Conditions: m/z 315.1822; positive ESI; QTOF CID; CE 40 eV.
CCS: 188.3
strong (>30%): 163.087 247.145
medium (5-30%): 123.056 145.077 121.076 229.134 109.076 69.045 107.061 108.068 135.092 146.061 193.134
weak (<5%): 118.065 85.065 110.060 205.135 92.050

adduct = [M+H]+
formula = C17H22N4O2
fragments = 247.145 C14H19N2O2+, 163.087 C9H11N2O+, 145.077 C9H9N2+, 123.056 C6H7N2O+, 121.076 C7H9N2+
groups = amide, benzene ring, pyrazole
smiles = CC(C)CC(=O)Nc1ccc(NC(=O)CCn2cccn2)cc1
name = 3-methyl-N-{4-[3-(1H-pyrazol-1-yl)propanamido]phenyl}butanamide
